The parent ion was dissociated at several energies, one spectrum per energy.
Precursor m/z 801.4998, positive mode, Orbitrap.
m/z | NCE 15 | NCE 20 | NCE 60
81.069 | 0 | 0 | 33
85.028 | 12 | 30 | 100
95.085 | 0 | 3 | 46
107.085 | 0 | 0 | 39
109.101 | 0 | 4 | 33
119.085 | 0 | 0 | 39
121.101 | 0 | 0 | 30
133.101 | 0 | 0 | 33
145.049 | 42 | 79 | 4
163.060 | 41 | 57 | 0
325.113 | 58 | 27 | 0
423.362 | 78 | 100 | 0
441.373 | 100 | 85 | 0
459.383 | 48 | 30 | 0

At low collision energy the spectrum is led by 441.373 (C30H49O2+); at high energy, 85.028 (C4H5O2+) takes over.
1. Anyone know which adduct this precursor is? [M+H]+
2. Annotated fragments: 459.383 C30H51O3+; 441.373 C30H49O2+; 423.362 C30H47O+; 325.113 C12H21O10+; 163.060 C6H11O5+; 145.049 C6H9O4+; 133.101 C10H13+; 121.101 C9H13+
3. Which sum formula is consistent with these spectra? C42H72O14
4. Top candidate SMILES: CC(CCC(OC1OC(CO)C(O)C(O)C1OC1OC(CO)C(O)C(O)C1O)C(C)(C)O)C1CCC2(C)C3CC=C4C(CCC(O)C4(C)C)C3(C)C(O)CC12C
5. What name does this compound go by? Mogroside II-A
